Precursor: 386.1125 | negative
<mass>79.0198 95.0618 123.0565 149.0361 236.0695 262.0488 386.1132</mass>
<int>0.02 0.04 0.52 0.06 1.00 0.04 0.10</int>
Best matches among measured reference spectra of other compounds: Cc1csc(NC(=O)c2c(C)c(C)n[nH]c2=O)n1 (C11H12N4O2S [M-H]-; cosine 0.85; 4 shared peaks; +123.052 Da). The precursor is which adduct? [M-H]-. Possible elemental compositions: C21H20F2NO2P (-0.5 ppm), C20H16F3N3O2 (+0.8 ppm), C12H15F2N9O4 (-4.5 ppm), C11H26N5O4PS2 (+8.8 ppm), C11H20ClF2N7O4 (-9.2 ppm); 131 CHNOPSFCl formulas within 10 ppm. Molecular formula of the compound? C20H16F3N3O2. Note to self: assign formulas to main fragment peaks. 262.0488 C14H7F3NO-; 236.0695 C13H9F3N-; 149.0361 C7H5N2O2-; 123.0565 C6H7N2O-; 95.0618 C5H7N2-. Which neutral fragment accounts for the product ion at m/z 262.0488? C6H8N2O. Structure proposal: c1cc(-c2ccccc2)c(C(F)(F)F)cc1NC(=O)c1c(C)c(C)n[nH]c1=O. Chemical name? 5,6-dimethyl-3-oxo-N-[2-(trifluoromethyl)-[1,1'-biphenyl]-4-yl]-2,3-dihydropyridazine-4-carboxamide. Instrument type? Bruker timsTOF Pro 2. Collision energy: 40 eV. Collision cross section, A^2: 192.2.
